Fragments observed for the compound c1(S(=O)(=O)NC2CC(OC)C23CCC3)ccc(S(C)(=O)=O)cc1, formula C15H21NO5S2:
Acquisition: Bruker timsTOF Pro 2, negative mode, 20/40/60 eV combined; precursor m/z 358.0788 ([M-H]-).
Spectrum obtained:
  139.993 [0.08] = C6H4O2S-
  154.009 [0.12] = C7H6O2S-
  155.016 [0.29] = C7H7O2S-
  166.000 [0.07]
  169.033 [0.04]
  171.012 [0.19] = C7H7O3S-
  181.024 [0.05]
  196.007 [0.05]
  218.979 [0.17] = C7H7O4S2-
  262.090 [0.09] = C14H16NO2S-
  326.052 [0.07] = C14H16NO4S2-
  358.079 [1.00] = C15H20NO5S2-
